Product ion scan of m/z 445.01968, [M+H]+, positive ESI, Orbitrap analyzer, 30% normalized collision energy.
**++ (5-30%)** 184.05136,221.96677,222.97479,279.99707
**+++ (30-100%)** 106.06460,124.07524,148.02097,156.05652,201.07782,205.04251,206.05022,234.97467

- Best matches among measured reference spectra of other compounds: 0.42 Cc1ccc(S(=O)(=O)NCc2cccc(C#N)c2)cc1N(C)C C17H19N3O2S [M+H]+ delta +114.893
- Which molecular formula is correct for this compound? C20H17BrN2O3S
- Key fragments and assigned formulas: 222.97479 C10H8BrO+, 206.05022 C10H10N2OS+, 205.04251 C10H9N2OS+, 201.07782 C12H11NO2+, 184.05136 C12H8O2+, 148.02097 C8H6NS+, 124.07524 C7H10NO+, 106.06460 C7H8N+
- Substructures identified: amide; alcohol; aniline nitrogen; benzene ring; aryl bromide
- Enter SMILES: O=C(COc1ccc2ccccc2c1Br)NC(=S)Nc1cccc(CO)c1
